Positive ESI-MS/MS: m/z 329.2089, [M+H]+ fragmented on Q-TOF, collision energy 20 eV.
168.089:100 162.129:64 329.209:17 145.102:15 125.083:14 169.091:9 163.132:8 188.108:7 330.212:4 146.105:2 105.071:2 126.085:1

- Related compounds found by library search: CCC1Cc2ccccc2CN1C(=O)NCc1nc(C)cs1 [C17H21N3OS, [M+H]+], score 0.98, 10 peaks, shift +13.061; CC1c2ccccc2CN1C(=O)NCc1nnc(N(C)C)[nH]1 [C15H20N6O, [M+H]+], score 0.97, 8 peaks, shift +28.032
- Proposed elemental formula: C17H24N6O
- Name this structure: N-{[5-(dimethylamino)-4H-1,2,4-triazol-3-yl]methyl}-3-ethyl-1,2,3,4-tetrahydroisoquinoline-2-carboxamide
- Structural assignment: CCC1Cc2ccccc2CN1C(=O)NCc1nnc(N(C)C)[nH]1
